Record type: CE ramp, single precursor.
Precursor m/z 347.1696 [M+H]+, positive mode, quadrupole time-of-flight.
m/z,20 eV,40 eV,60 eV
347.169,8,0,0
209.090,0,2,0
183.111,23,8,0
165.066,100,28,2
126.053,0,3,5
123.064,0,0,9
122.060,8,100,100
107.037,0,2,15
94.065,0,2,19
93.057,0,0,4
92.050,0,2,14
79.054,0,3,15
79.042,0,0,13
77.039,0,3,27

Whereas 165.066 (C8H9N2O2+) is the most intense fragment under gentle conditions, 122.060 (C7H8NO+) prevails under harsh ones.
- Assign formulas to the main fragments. 183.111 C7H14F3N2+; 165.066 C8H9N2O2+; 122.060 C7H8NO+; 94.065 C6H8N+; 92.050 C6H6N+; 79.054 C6H7+; 77.039 C6H5+
- Determine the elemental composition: C15H21F3N4O2
- Suggested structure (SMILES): COc1cccc(CNC(=O)N2CCN(CC(F)(F)F)C(C)C2)n1
